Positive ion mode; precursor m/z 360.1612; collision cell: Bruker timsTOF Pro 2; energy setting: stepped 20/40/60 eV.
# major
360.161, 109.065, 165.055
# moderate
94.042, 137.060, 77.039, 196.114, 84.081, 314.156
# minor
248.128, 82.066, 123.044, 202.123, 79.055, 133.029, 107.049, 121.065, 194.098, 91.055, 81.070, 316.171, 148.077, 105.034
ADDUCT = [M+H]+
FORMULA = C20H22FNO4
PRECURSOR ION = C20H23FNO4+
SMILES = COc1cccc(C(C(=O)O)N2CCC(Oc3cccc(F)c3)CC2)c1
